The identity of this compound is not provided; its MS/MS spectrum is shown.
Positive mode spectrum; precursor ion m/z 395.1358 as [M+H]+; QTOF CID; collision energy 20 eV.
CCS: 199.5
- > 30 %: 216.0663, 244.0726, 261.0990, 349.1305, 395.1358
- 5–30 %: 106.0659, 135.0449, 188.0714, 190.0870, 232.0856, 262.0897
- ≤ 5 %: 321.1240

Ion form [M+H]+; neutral M computed as 395.1358 - 1.0073 = 394.1285.
A 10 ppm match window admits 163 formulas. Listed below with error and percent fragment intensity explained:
C13H18N10O3S +0.3 ppm, 100%
C11H20F2N10S2 +0.8 ppm, 100%
C20H18N4O5 +2.0 ppm, 100%
Equal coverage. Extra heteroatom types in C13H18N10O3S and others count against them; C20H18N4O5 stands (+2.0 ppm, RDBE 14).
Taking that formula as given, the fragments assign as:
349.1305 C19H17N4O3+, loss of formic acid (or H2O + CO) (CH2O2)
261.0990 C12H13N4O3+, loss of C8H6O2
244.0726 C12H10N3O3+, loss of C8H9NO2
135.0449 C8H7O2+, loss of C12H12N4O3
106.0659 C7H8N+, loss of C13H11N3O5
Possible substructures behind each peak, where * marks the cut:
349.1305 *C(NC(=O)c1nnn(-c2ccc3c(c2)OCCO3)c1C)c1ccccc1
244.0726 *C(=O)c1nnn(-c2ccc3c(c2)OCCO3)c1C
106.0659 *NC(*)c1ccccc1
Answer: 2-{[1-(2,3-dihydro-1,4-benzodioxin-6-yl)-5-methyl-1H-1,2,3-triazol-4-yl]formamido}-2-phenylacetic acid; C20H18N4O5; O=C(NC(C(=O)O)c1ccccc1)c1nnn(-c2ccc3c(c2)OCCO3)c1C
